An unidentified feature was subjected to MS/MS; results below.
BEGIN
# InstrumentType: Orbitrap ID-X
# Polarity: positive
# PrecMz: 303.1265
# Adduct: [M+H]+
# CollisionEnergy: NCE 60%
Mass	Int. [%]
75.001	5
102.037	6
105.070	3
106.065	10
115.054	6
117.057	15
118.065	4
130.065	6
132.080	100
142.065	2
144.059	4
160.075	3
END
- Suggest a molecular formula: C15H18N4OS
- 2D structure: CCCc1nsc(NC2CCc3ccccc3NC2=O)n1
